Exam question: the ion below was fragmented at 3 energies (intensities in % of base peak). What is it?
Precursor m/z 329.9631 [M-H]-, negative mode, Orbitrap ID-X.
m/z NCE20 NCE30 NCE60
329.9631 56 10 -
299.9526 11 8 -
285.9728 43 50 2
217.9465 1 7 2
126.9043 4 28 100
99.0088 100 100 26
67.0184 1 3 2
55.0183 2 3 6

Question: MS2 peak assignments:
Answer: 299.9526 C10H7INO2-; 285.9728 C10H9INO-; 99.0088 C4H3O3-
Question: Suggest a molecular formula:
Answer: C11H10INO3
Question: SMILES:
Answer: O=C(O)C1CC(=O)N(c2ccc(I)cc2)C1
